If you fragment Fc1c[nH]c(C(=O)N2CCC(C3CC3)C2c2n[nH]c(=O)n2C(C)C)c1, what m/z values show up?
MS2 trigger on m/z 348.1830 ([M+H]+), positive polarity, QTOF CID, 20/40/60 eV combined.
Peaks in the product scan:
**major (above 30% of base peak)** 110.097 [C7H12N+],195.124 [C9H15N4O+],348.183 [C17H23FN5O2+]
**moderate (5-30%)** 86.035 [C2H4N3O+],178.098 [C9H12N3O+],221.107,237.171 [C12H21N4O+],306.136 [C14H17FN5O2+]
